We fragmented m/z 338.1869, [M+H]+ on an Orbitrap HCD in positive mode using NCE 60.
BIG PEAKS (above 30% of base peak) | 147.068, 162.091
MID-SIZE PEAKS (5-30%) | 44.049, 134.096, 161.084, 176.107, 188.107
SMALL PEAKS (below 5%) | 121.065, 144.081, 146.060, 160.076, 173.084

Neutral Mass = 337.1790
Precursor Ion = C20H24N3O2+
Fragments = 188.107 C12H14NO+, 176.107 C11H14NO+, 162.091 C10H12NO+, 161.084 C10H11NO+, 44.049 C2H6N+
Formula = C20H23N3O2
Rdbe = 11
Class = Pyrroloindoles
Groups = tertiary amine; aniline nitrogen; carbamate; benzene ring; pyrrolidine
Name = Phenserine
Smiles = CN1CCC2(C)c3cc(OC(=O)Nc4ccccc4)ccc3N(C)C12
